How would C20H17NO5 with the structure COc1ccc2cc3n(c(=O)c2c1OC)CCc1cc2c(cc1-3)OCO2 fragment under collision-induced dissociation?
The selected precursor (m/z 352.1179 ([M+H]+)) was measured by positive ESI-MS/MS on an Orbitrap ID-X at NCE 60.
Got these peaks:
276.0663 (Intensität 44) [C17H10NO3+]  279.0537 (Intensität 34) [C16H9NO4+]  294.0765 (Intensität 857) [C17H12NO4+]  304.0606 (Intensität 31) [C18H10NO4+]  308.0922 (Intensität 106) [C18H14NO4+]  318.0781 (Intensität 22)  319.0840 (Intensität 36) [C19H13NO4+]  320.0921 (Intensität 37) [C19H14NO4+]  322.0711 (Intensität 1000) [C18H12NO5+]  336.0862 (Intensität 24) [C19H14NO5+]  337.0944 (Intensität 21) [C19H15NO5+]
